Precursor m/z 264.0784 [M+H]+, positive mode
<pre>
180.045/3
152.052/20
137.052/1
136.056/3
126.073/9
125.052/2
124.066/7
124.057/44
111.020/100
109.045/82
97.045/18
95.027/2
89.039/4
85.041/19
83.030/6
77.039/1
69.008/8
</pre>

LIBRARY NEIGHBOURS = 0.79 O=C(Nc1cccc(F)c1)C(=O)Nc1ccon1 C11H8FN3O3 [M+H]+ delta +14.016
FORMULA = C12H10FN3O3
PRECURSOR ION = C12H11FN3O3+
FRAGMENTS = 152.052 C8H7FNO+; 126.073 C7H9FN+; 124.057 C7H7FN+; 109.045 C7H6F+; 97.045 C6H6F+; 89.039 C7H5+; 85.041 C3H5N2O+; 69.008 C2HN2O+
RDBE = 9
GROUPS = amide, benzene ring, aryl fluoride
SMILES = Cc1cc(F)cc(NC(=O)C(=O)Nc2ccon2)c1
INSTRUMENT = Bruker timsTOF Pro 2
COLLISION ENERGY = 40 eV
CCS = 162.2
